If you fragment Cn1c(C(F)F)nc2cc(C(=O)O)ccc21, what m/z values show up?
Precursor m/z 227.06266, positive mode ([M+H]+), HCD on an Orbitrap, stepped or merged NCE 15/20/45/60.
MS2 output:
**above 30% of base peak** 227.06267 [C10H9F2N2O2+]
**5-30%** 207.05634 [C10H8FN2O2+] / 92.04937 / 187.05026 [C10H7N2O2+] / 177.06590 [C9H9N2O2+] / 133.07601 [C8H9N2+] / 143.06039 [C9H7N2+]
**below 5%** 163.06657 [C9H8FN2+]
